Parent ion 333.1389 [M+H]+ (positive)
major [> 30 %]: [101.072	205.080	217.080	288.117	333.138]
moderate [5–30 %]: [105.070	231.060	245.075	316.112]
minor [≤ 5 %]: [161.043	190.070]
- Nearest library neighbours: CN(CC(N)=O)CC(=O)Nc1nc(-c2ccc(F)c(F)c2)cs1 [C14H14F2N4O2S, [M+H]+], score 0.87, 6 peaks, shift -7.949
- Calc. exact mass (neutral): 332.1307
- Provide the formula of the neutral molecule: C16H20N4O2S
- What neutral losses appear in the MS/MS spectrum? H3N (ammonia) to 316.112, CH3NO (formamide (or NH3 + CO)) to 288.117
- Total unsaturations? 9
- What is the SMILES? Cc1cccc(Cc2cnc(NC(=O)CN(C)CC(N)=O)s2)c1
- MS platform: Bruker timsTOF Pro 2
- Which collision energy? stepped 20/40/60 eV
- CCS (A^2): 182.8
